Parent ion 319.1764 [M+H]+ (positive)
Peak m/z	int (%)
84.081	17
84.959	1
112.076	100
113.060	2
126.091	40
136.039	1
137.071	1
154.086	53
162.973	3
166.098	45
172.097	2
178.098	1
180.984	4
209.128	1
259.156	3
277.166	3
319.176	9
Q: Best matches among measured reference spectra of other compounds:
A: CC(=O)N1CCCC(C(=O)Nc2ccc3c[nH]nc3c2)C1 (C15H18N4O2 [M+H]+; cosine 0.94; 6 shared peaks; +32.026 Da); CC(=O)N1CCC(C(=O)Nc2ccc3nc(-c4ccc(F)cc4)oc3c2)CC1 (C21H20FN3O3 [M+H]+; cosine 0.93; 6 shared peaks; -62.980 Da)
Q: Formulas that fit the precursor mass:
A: C16H22N4O3 (-0.2 ppm), C16H30O2S2 (+1.3 ppm), C10H23N8O2P (+3.0 ppm), C11H25F3N4OS (-3.1 ppm), C11H22F4N4O2 (+3.9 ppm); 14 CHNOPSFCl formulas within 5 ppm
Q: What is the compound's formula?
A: C16H22N4O3
Q: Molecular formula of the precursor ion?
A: C16H23N4O3+
Q: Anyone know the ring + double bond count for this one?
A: 8
Q: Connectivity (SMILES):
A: CC(=O)N1CCCC(C(=O)Nc2cc(C(=O)N(C)C)ccn2)C1
Q: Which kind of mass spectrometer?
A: Orbitrap ID-X
Q: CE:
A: NCE 30
